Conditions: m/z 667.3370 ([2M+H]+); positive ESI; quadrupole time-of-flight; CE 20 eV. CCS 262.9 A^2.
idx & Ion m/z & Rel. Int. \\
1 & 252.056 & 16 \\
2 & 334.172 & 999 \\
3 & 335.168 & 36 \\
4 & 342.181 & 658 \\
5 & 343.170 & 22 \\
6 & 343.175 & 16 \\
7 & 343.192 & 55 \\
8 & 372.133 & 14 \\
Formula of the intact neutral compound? C18H21F2N3O
Label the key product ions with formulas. 334.172 C18H22F2N3O+
Putative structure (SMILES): CCC1c2cc(F)c(F)cc2CCN1C(=O)Cc1c(C)n[nH]c1C
